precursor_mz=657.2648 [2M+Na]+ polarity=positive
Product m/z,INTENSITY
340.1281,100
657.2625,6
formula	C16H19N3O4
instrument	Bruker timsTOF Pro 2
collision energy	stepped 20/40/60 eV
ccs	268.6
